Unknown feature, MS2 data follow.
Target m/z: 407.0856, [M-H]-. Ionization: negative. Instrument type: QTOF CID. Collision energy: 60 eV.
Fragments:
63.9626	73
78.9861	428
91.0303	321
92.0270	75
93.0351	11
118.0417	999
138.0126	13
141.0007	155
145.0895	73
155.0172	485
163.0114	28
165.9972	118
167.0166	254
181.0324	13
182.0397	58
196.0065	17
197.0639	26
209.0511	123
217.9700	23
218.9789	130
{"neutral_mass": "408.0926", "precursor_ion": "C17H19N4O4S2-", "fragments": "218.9789 C7H7O4S2-; 155.0172 C7H7O2S-; 141.0007 C6H5O2S-; 118.0417 C6H4N3-; 78.9861 CH3O2S-", "formula": "C17H20N4O4S2", "rdbe": "10", "groups": "sulfonamide; benzene ring; pyridine", "name": "3-methanesulfonyl-N-(1-{[1,2,4]triazolo[4,3-a]pyridin-3-yl}butyl)benzene-1-sulfonamide", "smiles": "CCCC(NS(=O)(=O)c1cccc(S(C)(=O)=O)c1)c1nnc2ccccn12"}
